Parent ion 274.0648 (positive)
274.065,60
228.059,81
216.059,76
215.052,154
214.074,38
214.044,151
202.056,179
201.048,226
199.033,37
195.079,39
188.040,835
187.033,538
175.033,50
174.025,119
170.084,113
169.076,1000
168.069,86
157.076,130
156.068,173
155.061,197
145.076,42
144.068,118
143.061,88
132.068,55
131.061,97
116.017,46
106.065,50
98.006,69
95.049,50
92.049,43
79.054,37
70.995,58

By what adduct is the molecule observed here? [M+H]+. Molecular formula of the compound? C13H11N3O2S. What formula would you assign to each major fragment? 228.059 C12H10N3S+; 216.059 C11H10N3S+; 214.044 C11H8N3S+; 143.061 C9H7N2+; 131.061 C8H7N2+. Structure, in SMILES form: Cc1ncsc1-c1nc2ccccc2n1CC(=O)O. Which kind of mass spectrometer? Orbitrap ID-X. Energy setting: NCE 60.
